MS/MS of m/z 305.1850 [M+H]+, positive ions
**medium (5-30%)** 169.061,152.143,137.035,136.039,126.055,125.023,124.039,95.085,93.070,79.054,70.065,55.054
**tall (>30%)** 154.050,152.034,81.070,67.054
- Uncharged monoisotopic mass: 304.1787
- Candidate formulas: C12H25ClN6O (-0.4 ppm), C12H24F4N2O2 (+1.1 ppm), C17H24N2O3 (-3.2 ppm), C15H23F3N2O (+4.9 ppm); 8 CHNOPSFCl formulas within 5 ppm
- Composition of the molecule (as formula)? C17H24N2O3
- Is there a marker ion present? 70.065 = pyrrolinium (proline/pyrrolidine immonium)
- Annotation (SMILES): COc1cc(=O)[nH]cc1C(=O)N1CCCC1C1CCCCC1
- Instrument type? Orbitrap ID-X
- CE: 60% (normalized)
